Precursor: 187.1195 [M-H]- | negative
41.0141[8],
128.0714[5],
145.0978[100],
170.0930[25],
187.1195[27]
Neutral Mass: 188.1273
Formula: C7H16N4O2
Fragments: 170.0930 C7H12N3O2-; 128.0714 C6H10NO2-; 41.0141 CHN2-
Class: Organic acids and derivatives > Carboxylic acids and derivatives > Amino acids, peptides, and analogues
Np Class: Amino acids and Peptides > Small peptides > Aminoacids
Smiles: NC(N)=NCCCCC(N)C(=O)O
Name: L-Homoarginine
Reported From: Lathyrus tingitanus, Lathyrus sativus, Lathyrus cicera
Instrument: Orbitrap ID-X
Collision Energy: stepped or merged NCE 20/30/60
